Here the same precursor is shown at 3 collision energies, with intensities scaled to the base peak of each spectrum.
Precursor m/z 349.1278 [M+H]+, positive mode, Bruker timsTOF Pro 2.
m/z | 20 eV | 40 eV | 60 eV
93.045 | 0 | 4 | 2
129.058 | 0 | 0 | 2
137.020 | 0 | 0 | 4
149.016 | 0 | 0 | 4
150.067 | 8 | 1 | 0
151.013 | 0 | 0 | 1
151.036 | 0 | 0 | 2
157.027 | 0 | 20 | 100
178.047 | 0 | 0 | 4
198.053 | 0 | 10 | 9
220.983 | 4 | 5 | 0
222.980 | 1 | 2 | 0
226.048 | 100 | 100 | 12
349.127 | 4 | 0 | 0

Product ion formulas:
226.048 C11H7F3NO+; 198.053 C10H7F3N+
Q: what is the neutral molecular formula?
C17H15F3N4O
What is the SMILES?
CN(Cc1cnccn1)C(=O)c1cc2cc(C(F)(F)F)ccc2n1C
Exam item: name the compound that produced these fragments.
N,1-dimethyl-N-[(pyrazin-2-yl)methyl]-5-(trifluoromethyl)-1H-indole-2-carboxamide
